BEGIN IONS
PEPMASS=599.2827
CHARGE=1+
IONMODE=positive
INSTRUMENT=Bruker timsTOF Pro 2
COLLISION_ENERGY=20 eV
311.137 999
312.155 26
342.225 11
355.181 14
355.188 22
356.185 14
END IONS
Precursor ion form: [2M+Na]+
How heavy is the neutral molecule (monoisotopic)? 288.1474
Based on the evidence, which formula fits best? C16H20N2O3
